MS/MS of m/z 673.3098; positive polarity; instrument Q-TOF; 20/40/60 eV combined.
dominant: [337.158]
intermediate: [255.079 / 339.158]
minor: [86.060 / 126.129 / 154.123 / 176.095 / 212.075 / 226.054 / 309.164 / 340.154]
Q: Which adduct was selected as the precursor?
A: [2M+H]+
Q: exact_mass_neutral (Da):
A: 336.1508
Q: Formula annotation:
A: C17H24N2O3S
Q: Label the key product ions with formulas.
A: 255.079 C11H15N2O3S+, 226.054 C10H12NO3S+, 154.123 C9H16NO+
Q: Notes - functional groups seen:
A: lactam; sulfone; aniline nitrogen; benzene ring; piperazine
Q: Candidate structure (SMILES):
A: CS(=O)(=O)c1ccc(N2CCN(CC3CCCC3)C(=O)C2)cc1
